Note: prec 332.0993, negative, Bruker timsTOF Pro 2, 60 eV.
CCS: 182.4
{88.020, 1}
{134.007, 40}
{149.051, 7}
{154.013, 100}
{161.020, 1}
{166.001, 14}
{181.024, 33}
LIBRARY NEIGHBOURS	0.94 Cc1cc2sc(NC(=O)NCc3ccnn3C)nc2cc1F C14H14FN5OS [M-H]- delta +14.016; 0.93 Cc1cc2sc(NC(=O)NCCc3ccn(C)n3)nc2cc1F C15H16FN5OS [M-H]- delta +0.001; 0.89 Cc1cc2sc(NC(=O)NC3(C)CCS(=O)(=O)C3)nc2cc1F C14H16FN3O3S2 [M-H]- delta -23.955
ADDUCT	[M-H]-
NEUTRAL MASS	333.1060
FORMULA	C15H16FN5OS
SMILES	Cc1cc2sc(NC(=O)NCCCn3ccnc3)nc2cc1F
